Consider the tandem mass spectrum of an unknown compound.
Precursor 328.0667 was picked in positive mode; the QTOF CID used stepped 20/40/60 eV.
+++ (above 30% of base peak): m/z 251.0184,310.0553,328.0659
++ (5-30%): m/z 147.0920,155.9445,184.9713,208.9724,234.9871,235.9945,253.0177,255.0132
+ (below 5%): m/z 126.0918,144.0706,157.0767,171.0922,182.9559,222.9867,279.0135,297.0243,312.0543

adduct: [M+H]+
precursor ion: C13H19BrN3O2+
fragments: 310.0553 C13H17BrN3O+, 251.0184 C11H12BrN2+, 184.9713 C6H6BrN2+
formula: C13H18BrN3O2
smiles: CNC(=O)CC1(O)CCCN(c2cncc(Br)c2)C1
